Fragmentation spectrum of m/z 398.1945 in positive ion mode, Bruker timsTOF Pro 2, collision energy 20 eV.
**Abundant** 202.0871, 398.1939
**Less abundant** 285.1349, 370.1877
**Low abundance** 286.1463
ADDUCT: [M+H]+
FORMULA: C19H23N7O3
FRAGMENTS: 202.0871 C12H12NO2+
NAME: 1-[(4-{4-[2-(1H-1,2,3,4-tetrazol-1-yl)acetyl]piperazine-1-carbonyl}phenyl)methyl]pyrrolidin-2-one
SMILES: O=C(Cn1cnnn1)N1CCN(C(=O)c2ccc(CN3CCCC3=O)cc2)CC1
